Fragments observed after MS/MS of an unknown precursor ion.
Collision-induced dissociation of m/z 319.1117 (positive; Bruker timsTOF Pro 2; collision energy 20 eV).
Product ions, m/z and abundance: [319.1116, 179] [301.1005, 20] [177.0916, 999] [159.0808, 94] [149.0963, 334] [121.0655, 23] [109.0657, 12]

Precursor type [M+H]+; M(neutral) = 319.1117 - 1.0073 = 318.1044 Da.
formula_candidates=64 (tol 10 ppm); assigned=C16H18N2O3S; error=+1.9 ppm; rdbe=9
How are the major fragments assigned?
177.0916 C11H13O2+, loss of C5H6N2OS
159.0808 C11H11O+, loss of C5H8N2O2S
149.0963 C10H13O+, loss of C6H6N2O2S
Proposed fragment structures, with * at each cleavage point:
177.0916 *C1(c2ccc(OC)cc2)CC(O)C1
159.0808 *C1CC(*)(c2ccc(OC)cc2)C1
149.0963 *c1ccc(C2(*)CC(O)C2)cc1
Structure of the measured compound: (1r,3r)-3-hydroxy-1-(4-methoxyphenyl)-N-[(1,3-thiazol-2-yl)methyl]cyclobutane-1-carboxamide, C16H18N2O3S, COc1ccc(C2(C(=O)NCc3nccs3)CC(O)C2)cc1.
